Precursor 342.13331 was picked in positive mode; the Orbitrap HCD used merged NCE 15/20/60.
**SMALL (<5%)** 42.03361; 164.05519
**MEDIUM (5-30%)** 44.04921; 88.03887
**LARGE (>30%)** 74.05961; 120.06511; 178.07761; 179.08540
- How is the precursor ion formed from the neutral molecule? [M+H]+
- What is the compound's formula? C19H19NO5
- What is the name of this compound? Fmoc-O-methyl-D-Ser
- Structure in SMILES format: COCC(NC(=O)OCC1c2ccccc2-c2ccccc21)C(=O)O
